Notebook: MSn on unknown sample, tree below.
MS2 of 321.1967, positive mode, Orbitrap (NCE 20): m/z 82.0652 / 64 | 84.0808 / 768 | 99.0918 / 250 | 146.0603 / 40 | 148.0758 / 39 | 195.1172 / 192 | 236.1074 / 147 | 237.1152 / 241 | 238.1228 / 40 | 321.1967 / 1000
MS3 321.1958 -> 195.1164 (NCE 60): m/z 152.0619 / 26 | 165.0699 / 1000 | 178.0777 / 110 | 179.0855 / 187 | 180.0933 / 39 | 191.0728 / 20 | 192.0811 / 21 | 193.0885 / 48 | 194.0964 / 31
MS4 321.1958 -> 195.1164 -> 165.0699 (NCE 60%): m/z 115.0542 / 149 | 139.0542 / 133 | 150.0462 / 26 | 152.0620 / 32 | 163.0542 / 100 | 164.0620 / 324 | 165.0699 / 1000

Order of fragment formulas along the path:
C21H25N2O+ -(C6H10N2O)-> C15H15+ -(C2H6)-> C13H9+
{"adduct": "[M+H-H2O]+", "formula": "C21H26N2O2", "smiles": "Cc1cccc(C(O)(C(=O)NN2CCCCC2)c2cccc(C)c2)c1"}
